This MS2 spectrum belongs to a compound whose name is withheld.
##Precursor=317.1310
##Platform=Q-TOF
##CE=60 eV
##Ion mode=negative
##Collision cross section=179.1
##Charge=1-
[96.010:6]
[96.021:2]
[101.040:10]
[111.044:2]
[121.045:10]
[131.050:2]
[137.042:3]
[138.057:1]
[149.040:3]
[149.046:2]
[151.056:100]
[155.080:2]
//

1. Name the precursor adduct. [M-H]-
2. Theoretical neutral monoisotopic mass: 318.1380
3. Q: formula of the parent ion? C17H18FN2O3-
4. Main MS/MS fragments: 151.056 C9H8FO-; 121.045 C8H6F-; 101.040 C8H5-
5. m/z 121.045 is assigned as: C8H6F-
6. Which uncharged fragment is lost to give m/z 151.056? C8H10N2O2
7. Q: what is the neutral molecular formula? C17H19FN2O3
8. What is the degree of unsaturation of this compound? 9
9. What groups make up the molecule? amide; lactam; benzene ring; furan; aryl fluoride
10. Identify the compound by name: N-[(5-fluoro-3-methyl-1-benzofuran-2-yl)methyl]-1-methyl-2-oxopiperidine-4-carboxamide
11. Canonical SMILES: Cc1c(CNC(=O)C2CCN(C)C(=O)C2)oc2ccc(F)cc12
